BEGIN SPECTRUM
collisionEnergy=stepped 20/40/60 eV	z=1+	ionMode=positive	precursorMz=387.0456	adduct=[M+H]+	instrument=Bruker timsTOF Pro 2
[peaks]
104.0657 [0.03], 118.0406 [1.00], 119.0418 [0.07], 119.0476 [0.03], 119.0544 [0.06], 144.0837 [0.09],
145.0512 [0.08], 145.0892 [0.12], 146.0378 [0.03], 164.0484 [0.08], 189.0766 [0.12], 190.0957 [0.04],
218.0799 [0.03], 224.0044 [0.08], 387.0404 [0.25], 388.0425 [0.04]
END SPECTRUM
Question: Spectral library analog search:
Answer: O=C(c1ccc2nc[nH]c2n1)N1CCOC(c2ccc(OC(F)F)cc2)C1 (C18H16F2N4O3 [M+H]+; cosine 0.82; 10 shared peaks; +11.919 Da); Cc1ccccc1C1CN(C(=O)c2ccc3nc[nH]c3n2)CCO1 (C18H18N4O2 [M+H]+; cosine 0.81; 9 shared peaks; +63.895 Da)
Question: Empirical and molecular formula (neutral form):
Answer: C17H15BrN4O2
Question: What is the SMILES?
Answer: O=C(c1ccc2[nH]cnc2n1)N1CCOC(c2ccc(Br)cc2)C1
